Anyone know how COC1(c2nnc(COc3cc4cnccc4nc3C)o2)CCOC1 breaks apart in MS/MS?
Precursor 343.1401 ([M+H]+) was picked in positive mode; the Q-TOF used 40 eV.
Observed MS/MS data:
mass,abundance
119.0369,13
131.0607,15
132.0685,100
145.0400,6
145.0762,7
160.0635,93
173.0714,12
199.0744,11
